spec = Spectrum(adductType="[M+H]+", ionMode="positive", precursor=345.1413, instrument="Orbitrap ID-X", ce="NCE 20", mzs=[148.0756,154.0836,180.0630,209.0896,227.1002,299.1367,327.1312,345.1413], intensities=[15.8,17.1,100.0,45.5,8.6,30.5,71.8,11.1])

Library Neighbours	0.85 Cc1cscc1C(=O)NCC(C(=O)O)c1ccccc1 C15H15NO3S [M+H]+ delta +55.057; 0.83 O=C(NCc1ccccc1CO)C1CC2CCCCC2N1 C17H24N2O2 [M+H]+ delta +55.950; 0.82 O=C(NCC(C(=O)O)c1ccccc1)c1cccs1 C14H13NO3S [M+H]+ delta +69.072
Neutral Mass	344.1348
Formula	C16H19F3N2O3
Fragments	327.1312 C16H18F3N2O2+; 299.1367 C15H18F3N2O+; 209.0896 C8H12F3N2O+; 180.0630 C7H9F3NO+; 154.0836 C6H11F3N+
Neutral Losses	H2O (water) to 327.1312; CH2O2 (formic acid (or H2O + CO)) to 299.1367
Smiles	c1ccc(C(CNC(=O)N2CCC(C(F)(F)F)CC2)C(=O)O)cc1
